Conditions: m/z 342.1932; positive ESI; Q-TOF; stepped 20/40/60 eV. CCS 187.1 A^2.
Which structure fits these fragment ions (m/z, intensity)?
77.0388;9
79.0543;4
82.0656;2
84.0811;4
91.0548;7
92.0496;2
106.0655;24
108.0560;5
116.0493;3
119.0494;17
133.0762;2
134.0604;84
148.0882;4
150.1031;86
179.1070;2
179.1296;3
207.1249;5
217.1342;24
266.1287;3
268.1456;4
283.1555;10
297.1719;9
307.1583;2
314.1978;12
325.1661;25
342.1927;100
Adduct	[M+H]+
Neutral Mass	341.1852
Precursor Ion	C18H24N5O2+
Neutral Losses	H3N (ammonia) to 325.1661
Diagnostic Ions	91.0548 = benzyl/tropylium, 77.0388 = phenyl
Formula	C18H23N5O2
Groups	amide, lactam, tertiary amine, benzene ring, pyrazole
Smiles	O=C1C(N(C)Cc2cccc(C(N)=O)c2)CCCN1c1cnn(C)c1
